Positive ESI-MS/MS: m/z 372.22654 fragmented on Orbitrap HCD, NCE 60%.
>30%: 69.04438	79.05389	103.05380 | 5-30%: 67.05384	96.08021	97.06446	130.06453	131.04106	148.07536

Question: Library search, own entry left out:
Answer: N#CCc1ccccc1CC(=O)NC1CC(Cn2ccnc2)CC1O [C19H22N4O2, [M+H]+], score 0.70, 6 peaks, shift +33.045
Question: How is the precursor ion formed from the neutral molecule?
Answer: [M+H]+
Question: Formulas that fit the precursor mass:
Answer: C14H34FN5OS2 (+1.0 ppm), C17H33F3NO2P (-2.3 ppm), C19H31F2N3S (-3.8 ppm), C21H29N3O3 (-4.4 ppm); 19 CHNOPSFCl formulas within 5 ppm
Question: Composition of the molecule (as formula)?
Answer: C21H29N3O3
Question: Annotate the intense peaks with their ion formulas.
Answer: 148.07536 C9H10NO+; 103.05380 C8H7+; 97.06446 C6H9O+; 79.05389 C6H7+; 69.04438 C3H5N2+
Question: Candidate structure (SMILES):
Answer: CC(C)OCc1ccccc1CC(=O)NC1CC(Cn2cccn2)CC1O
